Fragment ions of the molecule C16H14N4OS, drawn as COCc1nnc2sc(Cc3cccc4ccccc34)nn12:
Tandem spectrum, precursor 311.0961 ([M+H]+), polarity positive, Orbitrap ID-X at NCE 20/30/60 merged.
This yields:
mz,intensity
56.979,12
83.990,100
115.054,2
141.070,36
152.062,3
279.070,75
311.096,45
